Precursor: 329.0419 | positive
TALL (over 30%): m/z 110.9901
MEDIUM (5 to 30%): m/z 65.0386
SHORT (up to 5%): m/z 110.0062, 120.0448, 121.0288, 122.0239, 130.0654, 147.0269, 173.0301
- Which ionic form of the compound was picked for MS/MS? [M+H]+
- Formula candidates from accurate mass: C9H14Cl2N4O5 (+1.5 ppm), C16H12N2O2S2 (+1.8 ppm), C21H6F2O2 (+3.2 ppm), C13H16ClF3S2 (+3.7 ppm), C11H4F4N6O2 (+4.4 ppm); 58 CHNOPSFCl formulas within 5 ppm
- Deduce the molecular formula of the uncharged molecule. C16H12N2O2S2
- What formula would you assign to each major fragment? 173.0301 C10H7NS+, 122.0239 C6H4NO2+, 110.9901 C5H3OS+, 65.0386 C5H5+
- Inferred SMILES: O=C(c1cccs1)N1N=C(c2cccs2)CC1c1ccco1
- Instrument: Orbitrap ID-X
- Collision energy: NCE 60
